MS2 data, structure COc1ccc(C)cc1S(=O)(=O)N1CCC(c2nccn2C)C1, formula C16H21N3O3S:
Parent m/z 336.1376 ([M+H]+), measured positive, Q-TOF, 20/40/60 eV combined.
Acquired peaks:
83.061 11 C4H7N2+
91.055 10 C7H7+
107.061 13 C6H7N2+
108.068 8 C6H8N2+
109.076 40 C6H9N2+
150.103 7 C8H12N3+
214.065 6
336.139 100 C16H22N3O3S+
